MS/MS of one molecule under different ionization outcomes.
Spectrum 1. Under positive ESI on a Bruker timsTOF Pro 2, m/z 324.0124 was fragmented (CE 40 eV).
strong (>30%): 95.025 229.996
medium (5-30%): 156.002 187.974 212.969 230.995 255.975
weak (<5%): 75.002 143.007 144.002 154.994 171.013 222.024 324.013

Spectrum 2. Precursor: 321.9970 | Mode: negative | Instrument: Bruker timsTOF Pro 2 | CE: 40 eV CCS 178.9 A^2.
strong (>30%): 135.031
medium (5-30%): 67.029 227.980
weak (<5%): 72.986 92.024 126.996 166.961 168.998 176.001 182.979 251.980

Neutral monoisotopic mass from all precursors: 323.0051 from 324.0124 as [M+H]+, 323.0043 from 321.9970 as [M-H]-.
Question: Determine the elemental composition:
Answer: C12H7ClFN5OS
Question: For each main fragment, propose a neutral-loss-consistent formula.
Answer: from the [M-H]- precursor, 227.980 C8H4ClFN3S-; 67.029 C3H3N2-
Question: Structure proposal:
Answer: N(C(=O)c1cc[nH]n1)c1nnc(-c2c(F)cccc2Cl)s1
